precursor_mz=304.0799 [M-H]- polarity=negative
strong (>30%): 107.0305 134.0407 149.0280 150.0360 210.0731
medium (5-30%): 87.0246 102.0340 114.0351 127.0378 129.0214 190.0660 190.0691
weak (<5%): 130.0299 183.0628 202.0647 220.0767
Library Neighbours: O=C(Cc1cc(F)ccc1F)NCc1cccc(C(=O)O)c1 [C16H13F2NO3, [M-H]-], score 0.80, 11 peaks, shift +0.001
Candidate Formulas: C16H13F2NO3 (+2.7 ppm), C13H20ClNO3S (+6.3 ppm), C19H12FNO2 (+6.5 ppm), C12H20NO4PS (+6.9 ppm); 50 CHNOPSFCl formulas within 10 ppm
Formula: C16H13F2NO3
Precursor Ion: C16H12F2NO3-
Fragments: 150.0360 C8H5FNO-, 149.0280 C8H4FNO-, 134.0407 C8H5FN-, 129.0214 C8H3NO-, 127.0378 C7H5F2-, 114.0351 C8H4N-, 107.0305 C7H4F-, 102.0340 C7H4N-
Smiles: c1(CC(=O)NCc2cccc(C(=O)O)c2)ccc(F)cc1F
Name: 3-{[2-(2,4-difluorophenyl)acetamido]methyl}benzoic acid
Instrument: Bruker timsTOF Pro 2
Collision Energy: 60 eV
Ccs: 168.3
